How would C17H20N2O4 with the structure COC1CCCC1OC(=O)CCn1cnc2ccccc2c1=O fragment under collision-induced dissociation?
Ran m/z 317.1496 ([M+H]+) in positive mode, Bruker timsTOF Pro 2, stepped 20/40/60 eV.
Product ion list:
+ (<5%)	77.0392 [C6H5+], 92.0497, 104.0500, 120.0450, 129.0453 [C8H5N2+]
++ (5-30%)	99.0808 [C6H11O+], 130.0295 [C8H4NO+], 139.0761 [C8H11O2+], 317.1505 [C17H21N2O4+]
+++ (>30%)	147.0559 [C8H7N2O+], 201.0664 [C11H9N2O2+], 219.0771 [C11H11N2O3+]
Collision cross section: 172.7
